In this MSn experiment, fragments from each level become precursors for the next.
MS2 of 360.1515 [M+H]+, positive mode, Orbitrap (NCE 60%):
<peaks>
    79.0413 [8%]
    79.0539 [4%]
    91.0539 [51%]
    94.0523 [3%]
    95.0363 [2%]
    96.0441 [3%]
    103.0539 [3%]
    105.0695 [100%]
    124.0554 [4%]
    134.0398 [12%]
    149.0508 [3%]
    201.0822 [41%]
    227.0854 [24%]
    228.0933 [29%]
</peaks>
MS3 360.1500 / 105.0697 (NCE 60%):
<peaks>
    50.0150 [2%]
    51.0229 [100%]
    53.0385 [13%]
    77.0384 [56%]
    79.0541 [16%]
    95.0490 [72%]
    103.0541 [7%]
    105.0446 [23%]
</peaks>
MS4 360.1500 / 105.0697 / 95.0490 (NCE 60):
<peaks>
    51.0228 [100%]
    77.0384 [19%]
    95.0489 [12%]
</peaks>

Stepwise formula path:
C22H19FN3O+, minus C14H10FN3O gives C8H9+
1. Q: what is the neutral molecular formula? C22H18FN3O
2. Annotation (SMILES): O=C(CCc1ccccc1)Nc1c(-c2ccc(F)cc2)nc2ccccn12
